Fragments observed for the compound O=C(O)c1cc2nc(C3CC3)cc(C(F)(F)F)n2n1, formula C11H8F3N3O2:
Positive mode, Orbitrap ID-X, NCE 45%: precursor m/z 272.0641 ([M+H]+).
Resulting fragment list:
Major, above 30% of base peak: m/z 272.064 [C11H9F3N3O2+],206.052 [C10H6F2N3+],199.047
Moderate, 5-30%: m/z 157.063 [C9H7N3+],141.038,179.041,130.052
